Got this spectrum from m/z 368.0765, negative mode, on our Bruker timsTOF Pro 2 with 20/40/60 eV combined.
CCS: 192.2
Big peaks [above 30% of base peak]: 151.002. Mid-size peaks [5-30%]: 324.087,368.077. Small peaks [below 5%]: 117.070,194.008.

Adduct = [M-H]-
Formula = C20H16FNO3S
Neutral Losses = CO2 (carbon dioxide) to 324.087
Smiles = O=C(O)C1CN(C(=O)c2cc3cc(F)ccc3s2)CC1c1ccccc1
